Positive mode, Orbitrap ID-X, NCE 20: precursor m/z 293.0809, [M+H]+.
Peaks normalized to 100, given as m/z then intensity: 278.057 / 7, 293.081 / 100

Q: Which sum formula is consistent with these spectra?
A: C18H12O4
Q: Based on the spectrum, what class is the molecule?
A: Flavonoids
Q: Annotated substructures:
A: methoxy; benzene ring; furan
Q: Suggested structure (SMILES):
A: COc1c(-c2ccccc2)oc2c(ccc3occc32)c1=O
Q: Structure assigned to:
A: Karanjin
